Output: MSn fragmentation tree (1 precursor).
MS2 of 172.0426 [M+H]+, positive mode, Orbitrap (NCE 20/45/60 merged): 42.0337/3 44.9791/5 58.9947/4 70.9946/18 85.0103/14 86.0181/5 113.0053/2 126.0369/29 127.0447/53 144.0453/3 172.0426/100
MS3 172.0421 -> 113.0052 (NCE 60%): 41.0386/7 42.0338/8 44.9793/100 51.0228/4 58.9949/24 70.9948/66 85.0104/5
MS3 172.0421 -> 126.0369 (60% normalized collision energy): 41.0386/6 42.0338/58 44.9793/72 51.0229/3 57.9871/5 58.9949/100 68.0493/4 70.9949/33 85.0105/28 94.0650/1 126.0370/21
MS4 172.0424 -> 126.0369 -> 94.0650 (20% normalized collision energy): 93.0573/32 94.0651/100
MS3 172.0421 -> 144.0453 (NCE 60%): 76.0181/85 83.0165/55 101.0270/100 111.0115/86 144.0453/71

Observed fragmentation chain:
C7H10NO2S+ -(C2H5NO)-> C5H5OS+
C7H10NO2S+ -(CH2O2)-> C6H8NS+ -(S)-> C6H8N+
Anyone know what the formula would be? C7H9NO2S. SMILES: O=C(O)Cc1sc(C)nc1C.
